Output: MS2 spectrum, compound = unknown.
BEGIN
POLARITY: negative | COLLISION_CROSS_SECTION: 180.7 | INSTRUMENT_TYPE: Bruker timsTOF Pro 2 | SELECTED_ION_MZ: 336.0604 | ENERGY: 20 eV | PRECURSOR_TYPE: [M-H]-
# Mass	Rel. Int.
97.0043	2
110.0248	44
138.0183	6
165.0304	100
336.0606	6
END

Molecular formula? C15H10F3N3O3
Proposed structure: c1ccoc1C(=O)NCc1nc(-c2cccc(C(F)(F)F)c2)no1
